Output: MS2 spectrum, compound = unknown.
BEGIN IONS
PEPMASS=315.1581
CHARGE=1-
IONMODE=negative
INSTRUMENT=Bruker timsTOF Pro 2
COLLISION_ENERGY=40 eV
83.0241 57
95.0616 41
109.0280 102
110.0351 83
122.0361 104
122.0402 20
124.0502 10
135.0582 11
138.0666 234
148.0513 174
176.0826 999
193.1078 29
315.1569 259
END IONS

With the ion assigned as [M-H]-, the free molecule has mass 315.1581 + 1.0073 = 316.1654.
32 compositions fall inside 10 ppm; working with C15H20N6O2 (+1.9 ppm; RDBE 9).
What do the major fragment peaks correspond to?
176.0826 C9H10N3O-, loss of C6H9N3O
148.0513 C7H6N3O-, loss of C8H13N3O
138.0666 C6H8N3O-, loss of C9H11N3O
122.0361 C5H4N3O-, loss of C10H15N3O
110.0351 C4H4N3O-, loss of C11H15N3O
95.0616 C5H7N2-, loss of C10H12N4O2
ID: CCn1cc(C(=O)NC2CCCN(c3ncc[nH]c3=O)C2)cn1  FORMULA: C15H20N6O2
